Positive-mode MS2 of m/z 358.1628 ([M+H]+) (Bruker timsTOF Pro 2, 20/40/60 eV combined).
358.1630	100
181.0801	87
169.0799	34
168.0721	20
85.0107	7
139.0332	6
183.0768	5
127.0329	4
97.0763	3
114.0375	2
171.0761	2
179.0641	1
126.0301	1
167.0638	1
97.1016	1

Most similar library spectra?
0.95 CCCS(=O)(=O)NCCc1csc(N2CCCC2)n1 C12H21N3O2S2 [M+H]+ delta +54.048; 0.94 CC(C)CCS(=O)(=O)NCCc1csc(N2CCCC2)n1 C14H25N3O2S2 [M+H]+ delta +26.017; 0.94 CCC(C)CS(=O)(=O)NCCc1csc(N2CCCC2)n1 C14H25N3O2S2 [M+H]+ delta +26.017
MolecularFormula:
C16H27N3O2S2
Fragment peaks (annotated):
181.0801 C9H13N2S+; 169.0799 C8H13N2S+; 168.0721 C8H12N2S+; 139.0332 C6H7N2S+; 127.0329 C5H7N2S+; 85.0107 C4H5S+
Degrees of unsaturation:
5
Connectivity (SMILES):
O=S(=O)(CC1CCCCC1)NCCc1csc(N2CCCC2)n1
Best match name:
1-cyclohexyl-N-{2-[2-(pyrrolidin-1-yl)-1,3-thiazol-4-yl]ethyl}methanesulfonamide
